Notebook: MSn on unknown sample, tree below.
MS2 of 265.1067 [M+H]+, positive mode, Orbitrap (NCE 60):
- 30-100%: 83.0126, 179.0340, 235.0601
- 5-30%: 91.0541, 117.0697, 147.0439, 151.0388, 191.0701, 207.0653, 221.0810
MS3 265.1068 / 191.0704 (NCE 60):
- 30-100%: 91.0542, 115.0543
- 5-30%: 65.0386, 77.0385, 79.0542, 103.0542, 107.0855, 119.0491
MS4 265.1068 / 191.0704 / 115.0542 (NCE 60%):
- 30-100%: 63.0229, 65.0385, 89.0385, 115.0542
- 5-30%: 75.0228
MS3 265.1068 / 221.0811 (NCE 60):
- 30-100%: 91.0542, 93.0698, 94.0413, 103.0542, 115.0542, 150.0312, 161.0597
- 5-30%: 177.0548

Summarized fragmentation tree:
C14H17O5+, minus C3H6O2 gives C11H11O3+
C14H17O5+, minus C2H4O gives C12H13O4+
Question: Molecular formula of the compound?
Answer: C14H16O5
Question: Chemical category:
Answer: Phenylpropanoids and polyketides / Coumarins and derivatives
Question: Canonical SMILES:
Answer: COc1cc(C)c2c(OC)c(C)c(=O)oc2c1OC
Question: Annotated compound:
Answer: 4,7,8-trimethoxy-3,5-dimethylchromen-2-one
